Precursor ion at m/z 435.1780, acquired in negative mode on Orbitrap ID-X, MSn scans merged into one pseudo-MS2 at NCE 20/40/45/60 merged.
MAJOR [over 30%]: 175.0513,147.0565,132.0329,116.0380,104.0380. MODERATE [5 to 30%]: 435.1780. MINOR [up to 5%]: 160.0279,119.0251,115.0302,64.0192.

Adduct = [M-H]-
Formula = C22H24N6O4
Smiles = C1COCCN1c1nc(Nc2ccc(C(=O)OC)cc2)nc(Nc2cccc(OC)c2)n1
